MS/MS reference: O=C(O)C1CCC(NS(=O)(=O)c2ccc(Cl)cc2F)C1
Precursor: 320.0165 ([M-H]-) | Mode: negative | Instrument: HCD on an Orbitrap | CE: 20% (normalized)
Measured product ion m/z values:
Intense (above 30% of base peak) | 320.0160
Moderate (5-30%) | 207.9633 / 300.0098
